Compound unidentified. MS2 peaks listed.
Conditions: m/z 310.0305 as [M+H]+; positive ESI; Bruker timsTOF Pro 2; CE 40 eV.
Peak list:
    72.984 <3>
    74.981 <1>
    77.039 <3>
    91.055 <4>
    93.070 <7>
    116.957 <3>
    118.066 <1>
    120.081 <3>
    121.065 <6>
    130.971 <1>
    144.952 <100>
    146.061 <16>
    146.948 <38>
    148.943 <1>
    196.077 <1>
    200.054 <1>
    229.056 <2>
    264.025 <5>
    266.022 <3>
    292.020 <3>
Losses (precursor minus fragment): CH2O2 (formic acid (or H2O + CO)) to 264.025. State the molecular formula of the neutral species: C14H12ClNO3S. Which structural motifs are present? carboxylic acid, amide, benzene ring, thiophene, aryl chloride. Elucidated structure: Cc1cc(NC(=O)c2ccc(Cl)s2)cc(C(=O)O)c1C.
